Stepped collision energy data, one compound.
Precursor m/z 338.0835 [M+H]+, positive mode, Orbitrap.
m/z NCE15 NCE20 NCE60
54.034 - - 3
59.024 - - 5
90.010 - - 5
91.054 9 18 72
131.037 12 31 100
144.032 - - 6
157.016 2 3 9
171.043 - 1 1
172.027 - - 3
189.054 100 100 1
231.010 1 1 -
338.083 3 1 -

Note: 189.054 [C6H10ClN4O+] is the top peak at low CE, replaced by 131.037 [C5H8ClN2+] once the energy is high.
What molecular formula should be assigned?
C14H16ClN5OS
Compound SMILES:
O=C(NNC(=S)NCc1ccccc1)c1c(Cl)c(C)nn1C
